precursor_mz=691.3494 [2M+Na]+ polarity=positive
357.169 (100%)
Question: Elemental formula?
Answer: C20H22N4O
Question: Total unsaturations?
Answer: 12
Question: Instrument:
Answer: Bruker timsTOF Pro 2
Question: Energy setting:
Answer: 40 eV
Question: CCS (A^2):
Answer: 268.0
